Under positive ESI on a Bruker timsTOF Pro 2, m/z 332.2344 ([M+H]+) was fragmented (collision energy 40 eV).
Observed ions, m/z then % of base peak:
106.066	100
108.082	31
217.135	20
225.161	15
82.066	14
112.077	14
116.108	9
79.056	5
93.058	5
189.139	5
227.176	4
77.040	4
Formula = C19H29N3O2
Smiles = Cc1ncccc1CN1CCC(C(=O)N2CC(C)OC(C)C2)CC1
